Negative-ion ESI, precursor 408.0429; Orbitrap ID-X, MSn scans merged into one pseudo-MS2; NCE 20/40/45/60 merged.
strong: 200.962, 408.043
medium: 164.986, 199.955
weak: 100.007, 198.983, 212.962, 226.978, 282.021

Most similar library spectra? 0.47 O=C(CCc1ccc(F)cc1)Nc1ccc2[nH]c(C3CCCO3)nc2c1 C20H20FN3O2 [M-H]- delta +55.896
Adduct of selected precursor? [M-H]-
Top-ranked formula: C19H18Cl3N3O
Key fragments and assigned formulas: 200.962 C7H3Cl2N2O-, 164.986 C7H2ClN2O-
Which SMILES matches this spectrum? O=c1[nH]c2cc(Cl)c(Cl)cc2n1C1CCN(Cc2ccc(Cl)cc2)CC1
